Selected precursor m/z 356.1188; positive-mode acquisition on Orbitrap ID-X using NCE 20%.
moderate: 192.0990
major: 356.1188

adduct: [M+Na]+
candidate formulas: C10H17F2N9S (0.0 ppm), C14H18F3N3O3 (-1.3 ppm), C8H19F3N7O2P (+1.8 ppm), C9H24FN5O3S2 (-2.6 ppm), C12H18ClF2N7 (+4.7 ppm); 26 CHNOPSFCl formulas within 5 ppm
formula: C14H18F3N3O3
groups: amide, piperidine, pyrimidine, trifluoromethyl
smiles: CCOCC(=O)N1CCC(Oc2nccc(C(F)(F)F)n2)CC1
